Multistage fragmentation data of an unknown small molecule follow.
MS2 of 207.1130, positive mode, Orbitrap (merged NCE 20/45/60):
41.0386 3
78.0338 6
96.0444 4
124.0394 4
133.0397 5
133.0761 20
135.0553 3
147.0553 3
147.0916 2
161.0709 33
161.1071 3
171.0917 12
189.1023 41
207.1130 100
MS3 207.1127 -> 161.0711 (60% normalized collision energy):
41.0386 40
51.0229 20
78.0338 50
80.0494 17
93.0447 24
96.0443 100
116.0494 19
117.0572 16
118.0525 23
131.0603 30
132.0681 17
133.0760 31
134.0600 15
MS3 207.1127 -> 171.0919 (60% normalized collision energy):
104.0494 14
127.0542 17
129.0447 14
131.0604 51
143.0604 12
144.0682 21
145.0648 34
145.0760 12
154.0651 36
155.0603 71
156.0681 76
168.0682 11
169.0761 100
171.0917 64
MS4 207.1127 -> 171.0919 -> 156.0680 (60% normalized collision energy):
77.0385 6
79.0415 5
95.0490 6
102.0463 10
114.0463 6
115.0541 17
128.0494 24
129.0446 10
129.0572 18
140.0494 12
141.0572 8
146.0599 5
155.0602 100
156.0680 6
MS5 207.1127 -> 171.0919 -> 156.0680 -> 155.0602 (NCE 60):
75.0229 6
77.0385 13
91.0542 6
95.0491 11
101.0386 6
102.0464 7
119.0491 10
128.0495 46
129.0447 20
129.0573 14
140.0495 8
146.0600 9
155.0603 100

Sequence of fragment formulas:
C11H15N2O2+ -(C2H6O)-> C9H9N2O+
C11H15N2O2+ -(H4O2)-> C11H11N2+ -(CH3)-> C10H8N2+ -(H)-> C10H7N2+
- Adduct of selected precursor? [M+H]+
- Which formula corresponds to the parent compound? C11H14N2O2
- Identify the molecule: 2-Piperidinonicotinic acid
- Structure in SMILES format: O=C(O)c1cccnc1N1CCCCC1
